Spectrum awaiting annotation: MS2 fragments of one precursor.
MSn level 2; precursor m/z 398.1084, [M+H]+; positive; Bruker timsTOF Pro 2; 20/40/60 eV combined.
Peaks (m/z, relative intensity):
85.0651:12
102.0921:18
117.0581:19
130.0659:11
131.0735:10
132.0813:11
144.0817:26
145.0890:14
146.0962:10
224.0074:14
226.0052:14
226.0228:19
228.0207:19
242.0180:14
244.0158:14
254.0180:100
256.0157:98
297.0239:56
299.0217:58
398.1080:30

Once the [M+H]+ adduct is accounted for, M = 398.1084 - 1.0073 = 397.1011 Da.
The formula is C17H24BrN3O3 (+2.6 ppm, RDBE 7).
With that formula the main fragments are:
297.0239 C12H14BrN2O2+, loss of C5H11NO
254.0180 C11H13BrNO+, loss of C6H12N2O2
242.0180 C10H13BrNO+, loss of C7H12N2O2
226.0228 C10H13BrN+, loss of C7H12N2O3
224.0074 C10H11BrN+, loss of C7H14N2O3
145.0890 C10H11N+, loss of C7H14BrN2O3
144.0817 C10H10N+, loss of C7H15BrN2O3
102.0921 C5H12NO+, loss of C12H13BrN2O2
85.0651 C5H9O+, loss of C12H16BrN3O2
Interpreted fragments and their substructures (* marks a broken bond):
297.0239 *C(=O)NCc1ccc(Br)cc1N1CCOCC1
254.0180 *Cc1ccc(Br)cc1N1CCOCC1
242.0180 *c1ccc(Br)cc1N1CCOCC1
102.0921 *NC1CC1(C)OC
The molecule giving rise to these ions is COC1(C)CC1NC(=O)NCc1ccc(Br)cc1N1CCOCC1 (C17H24BrN3O3).
